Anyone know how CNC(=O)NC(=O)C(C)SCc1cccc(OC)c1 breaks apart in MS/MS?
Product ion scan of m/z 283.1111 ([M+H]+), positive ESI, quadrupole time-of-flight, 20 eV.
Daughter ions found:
- BIG PEAKS [above 30% of base peak]: 121.065 [C8H9O+]
- MID-SIZE PEAKS [5-30%]: 147.081, 181.069 [C10H13OS+], 209.064 [C11H13O2S+]
- SMALL PEAKS [below 5%]: 91.055 [C7H7+]
